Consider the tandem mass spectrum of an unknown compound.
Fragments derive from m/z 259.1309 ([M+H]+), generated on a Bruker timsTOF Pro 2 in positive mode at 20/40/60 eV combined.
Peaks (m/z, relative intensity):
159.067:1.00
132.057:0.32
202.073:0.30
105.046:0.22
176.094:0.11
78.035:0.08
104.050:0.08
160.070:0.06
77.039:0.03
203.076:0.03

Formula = C12H14N6O
Rdbe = 9
Smiles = O=C(NCc1cccnc1-n1cncn1)NC1CC1
